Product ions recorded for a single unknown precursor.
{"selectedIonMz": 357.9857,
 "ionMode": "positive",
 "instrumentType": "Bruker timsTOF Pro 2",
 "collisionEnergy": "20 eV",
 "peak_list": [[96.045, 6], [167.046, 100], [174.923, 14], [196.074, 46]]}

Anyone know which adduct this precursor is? [M+H]+
State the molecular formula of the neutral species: C12H12BrN3O3S
Translate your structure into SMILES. O=C1NC(=O)C2CN(C(=O)NCc3sccc3Br)CC12
Substance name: (3aR,6aS)-N-[(3-bromothiophen-2-yl)methyl]-4,6-dioxo-octahydropyrrolo[3,4-c]pyrrole-2-carboxamide
